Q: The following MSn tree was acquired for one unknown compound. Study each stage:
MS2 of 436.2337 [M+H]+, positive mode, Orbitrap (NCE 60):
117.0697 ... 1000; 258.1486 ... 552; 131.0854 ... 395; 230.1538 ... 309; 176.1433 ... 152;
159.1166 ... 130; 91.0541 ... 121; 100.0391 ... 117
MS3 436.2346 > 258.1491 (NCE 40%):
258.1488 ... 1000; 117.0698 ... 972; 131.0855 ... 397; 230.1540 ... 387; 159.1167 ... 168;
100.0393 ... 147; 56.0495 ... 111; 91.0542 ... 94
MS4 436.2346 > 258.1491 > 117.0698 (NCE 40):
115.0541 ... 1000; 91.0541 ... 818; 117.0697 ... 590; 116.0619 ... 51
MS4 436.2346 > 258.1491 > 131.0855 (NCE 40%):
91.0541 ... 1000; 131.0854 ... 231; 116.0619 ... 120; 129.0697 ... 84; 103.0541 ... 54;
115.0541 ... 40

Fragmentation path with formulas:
C24H30N5O3+ -(C8H10N4O)-> C16H20NO2+ -(C7H11NO2)-> C9H9+
C24H30N5O3+ -(C8H10N4O)-> C16H20NO2+ -(C6H9NO2)-> C10H11+
Formula: C24H29N5O3. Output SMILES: Cn1c(=O)n(C)c2nc(NC(=O)CCC(=O)N3CCC(C)(c4ccccc4)CC3)ccc21. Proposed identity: N-{1,3-dimethyl-2-oxo-1H,2H,3H-imidazo[4,5-b]pyridin-5-yl}-4-(4-methyl-4-phenylpiperidin-1-yl)-4-oxobutanamide.
